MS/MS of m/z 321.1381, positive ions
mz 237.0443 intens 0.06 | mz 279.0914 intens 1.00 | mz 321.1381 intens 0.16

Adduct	[M+H]+
Neutral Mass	320.1307
Formula	C15H20N4O2S
Neutral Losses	C3H6 (propene) to 279.0914
Smiles	CCCSc1n[nH]c(=O)nc1Nc1ccccc1OC(C)C
Instrument	Orbitrap ID-X
Collision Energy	NCE 20%
